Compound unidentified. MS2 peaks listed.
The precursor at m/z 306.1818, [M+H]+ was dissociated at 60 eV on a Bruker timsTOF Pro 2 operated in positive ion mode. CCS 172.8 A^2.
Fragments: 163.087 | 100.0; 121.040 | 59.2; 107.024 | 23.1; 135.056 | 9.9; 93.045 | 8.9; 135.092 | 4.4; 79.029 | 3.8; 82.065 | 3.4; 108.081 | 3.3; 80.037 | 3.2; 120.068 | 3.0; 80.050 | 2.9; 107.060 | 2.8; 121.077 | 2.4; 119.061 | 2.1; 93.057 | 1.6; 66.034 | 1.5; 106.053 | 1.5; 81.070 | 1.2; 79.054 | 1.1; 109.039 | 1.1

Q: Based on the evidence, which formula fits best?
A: C16H23N3O3
Q: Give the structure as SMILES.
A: COC(=O)CC1CCCN1C(=O)c1cn2c(n1)CC(C)CC2
